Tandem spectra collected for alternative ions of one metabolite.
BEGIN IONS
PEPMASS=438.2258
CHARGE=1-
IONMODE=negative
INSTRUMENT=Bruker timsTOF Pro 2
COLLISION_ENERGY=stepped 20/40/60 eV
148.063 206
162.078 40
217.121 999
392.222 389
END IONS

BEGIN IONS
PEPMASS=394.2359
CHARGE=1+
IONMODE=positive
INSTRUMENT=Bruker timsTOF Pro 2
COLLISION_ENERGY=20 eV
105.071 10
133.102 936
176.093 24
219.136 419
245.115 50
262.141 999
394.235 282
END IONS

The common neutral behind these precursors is 393.2276 from 438.2258 as [M+HCOO]-; 393.2286 from 394.2359 as [M+H]+.
formula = C21H27N7O
fragments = from the [M+HCOO]- precursor, 392.222 C21H26N7O-, 217.121 C10H13N6-, 162.078 C7H8N5-, 148.063 C6H6N5-
smiles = Cc1cc(C)cc(C(C)NC(=O)N2CCN(c3ncnc4c3cnn4C)CC2)c1
name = N-[1-(3,5-dimethylphenyl)ethyl]-4-{1-methyl-1H-pyrazolo[3,4-d]pyrimidin-4-yl}piperazine-1-carboxamide
